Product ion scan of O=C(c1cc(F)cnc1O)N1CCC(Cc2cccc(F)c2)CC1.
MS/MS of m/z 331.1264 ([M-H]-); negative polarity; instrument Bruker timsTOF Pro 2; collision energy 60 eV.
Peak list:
83.017 Th, 13 = C4H2FN-;
85.010 Th, 11;
89.041 Th, 2;
89.999 Th, 12 = C5NO-;
92.014 Th, 4 = C5H2NO-;
109.046 Th, 24 = C7H6F-;
110.006 Th, 3;
111.013 Th, 16 = C5H2FNO-;
112.020 Th, 100 = C5H3FNO-;
125.028 Th, 67 = C6H4FNO-;
135.062 Th, 2 = C9H8F-;
149.048 Th, 7 = C8H7NO2-;
150.023 Th, 4 = C7H3FN2O-;
163.032 Th, 2 = C8H4FN2O-;
164.050 Th, 2;
168.033 Th, 2;
176.053 Th, 3;
203.063 Th, 11 = C11H8FN2O-
